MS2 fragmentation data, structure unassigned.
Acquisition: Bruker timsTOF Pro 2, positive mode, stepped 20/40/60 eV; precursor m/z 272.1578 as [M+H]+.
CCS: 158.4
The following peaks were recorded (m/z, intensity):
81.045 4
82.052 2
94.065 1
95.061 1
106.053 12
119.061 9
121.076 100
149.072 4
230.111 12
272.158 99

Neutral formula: C13H19F2N3O
Elucidated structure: CC(C)N(CC(F)F)C(=O)C1CCn2ccnc2C1
